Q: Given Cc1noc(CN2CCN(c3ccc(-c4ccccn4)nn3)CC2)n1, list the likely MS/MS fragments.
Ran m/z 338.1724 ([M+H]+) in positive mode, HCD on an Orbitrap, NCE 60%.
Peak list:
225.114 [37%] 211.098 [2%] 199.098 [100%] 197.082 [8%] 185.082 [5%] 173.082 [24%] 172.087 [3%] 171.079 [3%] 170.071 [3%] 158.071 [5%]
131.060 [3%] 104.049 [2%] 96.044 [6%] 82.065 [22%] 80.049 [10%] 56.049 [5%]
